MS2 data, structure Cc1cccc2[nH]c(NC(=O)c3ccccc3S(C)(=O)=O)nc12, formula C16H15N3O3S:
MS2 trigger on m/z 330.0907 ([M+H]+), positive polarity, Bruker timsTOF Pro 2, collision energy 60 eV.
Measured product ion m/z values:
|mass|Relative intensity|
|---:|---:|
|76.031|44|
|80.026|41|
|81.034|61|
|91.054|26|
|92.026|41|
|104.026|100|
|109.029|26|
|110.036|25|
|120.021|19|
|148.087|33|
|151.993|66|
|183.012|95|
Collision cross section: 168.1
